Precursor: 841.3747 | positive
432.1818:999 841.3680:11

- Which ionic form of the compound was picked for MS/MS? [2M+Na]+
- Formula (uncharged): C22H24FN5O2
- Instrument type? Bruker timsTOF Pro 2
- Collision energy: stepped 20/40/60 eV
- CCS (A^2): 278.0
